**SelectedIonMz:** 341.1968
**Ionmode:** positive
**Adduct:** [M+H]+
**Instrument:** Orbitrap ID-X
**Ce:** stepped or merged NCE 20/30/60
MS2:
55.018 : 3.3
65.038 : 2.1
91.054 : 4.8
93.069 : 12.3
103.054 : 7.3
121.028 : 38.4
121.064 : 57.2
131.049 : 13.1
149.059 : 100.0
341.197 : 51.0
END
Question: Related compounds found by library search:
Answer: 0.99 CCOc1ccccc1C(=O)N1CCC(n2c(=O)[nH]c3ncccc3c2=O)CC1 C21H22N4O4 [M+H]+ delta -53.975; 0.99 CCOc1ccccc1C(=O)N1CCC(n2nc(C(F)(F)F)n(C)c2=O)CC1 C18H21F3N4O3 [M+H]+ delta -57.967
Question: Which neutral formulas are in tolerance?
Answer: C19H24N4O2 (-1.2 ppm), C18H28O6 (+2.7 ppm), C12H21FN10O (+3.4 ppm), C16H30F2O3S (+3.4 ppm); 19 CHNOPSFCl formulas within 5 ppm
Question: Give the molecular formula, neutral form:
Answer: C19H24N4O2
Question: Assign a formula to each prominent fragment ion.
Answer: 149.059 C9H9O2+; 131.049 C9H7O+; 121.064 C8H9O+; 121.028 C7H5O2+; 93.069 C7H9+
Question: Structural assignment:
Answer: CCOc1ccccc1C(=O)N1CCC(c2nc(C3CC3)n[nH]2)CC1
Question: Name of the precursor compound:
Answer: 4-(5-CYCLOPROPYL-4H-1,2,4-TRIAZOL-3-YL)-1-(2-ETHOXYBENZOYL)PIPERIDINE
